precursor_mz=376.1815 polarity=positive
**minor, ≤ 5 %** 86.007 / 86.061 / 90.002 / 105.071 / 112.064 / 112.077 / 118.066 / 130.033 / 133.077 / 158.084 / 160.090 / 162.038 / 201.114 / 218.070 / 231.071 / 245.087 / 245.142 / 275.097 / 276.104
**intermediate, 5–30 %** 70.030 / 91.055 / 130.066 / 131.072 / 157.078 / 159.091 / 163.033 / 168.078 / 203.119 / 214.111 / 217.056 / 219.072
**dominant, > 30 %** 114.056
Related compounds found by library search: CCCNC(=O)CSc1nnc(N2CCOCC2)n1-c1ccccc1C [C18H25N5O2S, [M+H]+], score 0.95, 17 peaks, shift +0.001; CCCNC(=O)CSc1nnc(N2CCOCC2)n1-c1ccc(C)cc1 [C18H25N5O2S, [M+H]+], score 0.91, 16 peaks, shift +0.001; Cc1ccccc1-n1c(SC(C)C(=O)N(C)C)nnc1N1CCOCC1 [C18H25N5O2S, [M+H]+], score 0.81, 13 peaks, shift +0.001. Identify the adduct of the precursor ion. [M+H]+. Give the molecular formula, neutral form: C18H25N5O2S. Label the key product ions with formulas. 219.072 C10H11N4S+; 217.056 C10H9N4S+; 70.030 C3H4NO+. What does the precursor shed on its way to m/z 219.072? C8H15NO2. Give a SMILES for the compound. Cc1ccccc1-n1c(SCC(=O)NC(C)C)nnc1N1CCOCC1. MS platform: Bruker timsTOF Pro 2. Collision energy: 60 eV. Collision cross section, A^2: 195.3.
